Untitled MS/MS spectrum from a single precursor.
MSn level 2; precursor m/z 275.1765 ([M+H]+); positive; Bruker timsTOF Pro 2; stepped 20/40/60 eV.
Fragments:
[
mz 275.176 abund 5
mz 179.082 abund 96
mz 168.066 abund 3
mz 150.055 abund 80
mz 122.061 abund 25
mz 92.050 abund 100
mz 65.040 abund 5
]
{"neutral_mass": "274.1681", "formula": "C16H22N2O2", "groups": "amide, methoxy, pyridine", "smiles": "COc1cc(C)cnc1C(=O)N1CC(C)(C)C1C1CC1"}
